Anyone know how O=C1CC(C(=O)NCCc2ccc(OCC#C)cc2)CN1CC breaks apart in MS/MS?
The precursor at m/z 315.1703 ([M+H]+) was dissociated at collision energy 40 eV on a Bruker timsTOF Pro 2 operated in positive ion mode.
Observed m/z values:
strong (>30%): 91.055 [C7H7+] 112.077 [C6H10NO+] 116.062 [C9H8+] 120.058 [C8H8O+] 129.071 [C10H9+] 159.081 [C11H11O+]
medium (5-30%): 84.045 [C4H6NO+] 115.055 [C9H7+] 121.065 [C8H9O+] 131.086 [C10H11+] 141.070 [C11H9+] 144.058 [C10H8O+]
